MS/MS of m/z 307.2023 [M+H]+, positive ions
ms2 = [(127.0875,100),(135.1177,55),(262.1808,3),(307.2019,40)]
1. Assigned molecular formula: C17H26N2O3
2. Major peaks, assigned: 135.1177 C10H15+; 127.0875 C6H11N2O+
3. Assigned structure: NC(=O)N1CCCC1COC(=O)C12CC3CC(CC(C3)C1)C2
4. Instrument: Bruker timsTOF Pro 2
5. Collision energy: 20 eV
6. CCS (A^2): 177.2
